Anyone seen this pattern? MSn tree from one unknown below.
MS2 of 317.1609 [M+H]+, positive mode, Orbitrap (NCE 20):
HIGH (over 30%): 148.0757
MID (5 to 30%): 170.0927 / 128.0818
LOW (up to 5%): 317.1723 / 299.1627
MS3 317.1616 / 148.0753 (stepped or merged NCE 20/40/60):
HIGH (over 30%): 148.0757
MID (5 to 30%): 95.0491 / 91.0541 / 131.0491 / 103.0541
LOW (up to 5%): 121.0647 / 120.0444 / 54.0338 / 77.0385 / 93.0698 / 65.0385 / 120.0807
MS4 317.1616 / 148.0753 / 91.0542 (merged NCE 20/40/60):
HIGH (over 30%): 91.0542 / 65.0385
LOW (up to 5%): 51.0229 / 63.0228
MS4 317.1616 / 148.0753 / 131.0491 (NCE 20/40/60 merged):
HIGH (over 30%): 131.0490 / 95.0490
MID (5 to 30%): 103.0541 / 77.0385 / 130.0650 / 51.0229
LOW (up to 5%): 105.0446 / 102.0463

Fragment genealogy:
C16H21N4O3+, minus C7H11N3O2 gives C9H10NO+, minus C2H3NO gives C7H7+
C16H21N4O3+, minus C7H11N3O2 gives C9H10NO+, minus H3N gives C9H7O+
1. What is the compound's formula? C16H20N4O3
2. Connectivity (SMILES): CC(=O)NC(C)(C)c1noc(C2NCCOc3ccccc32)n1
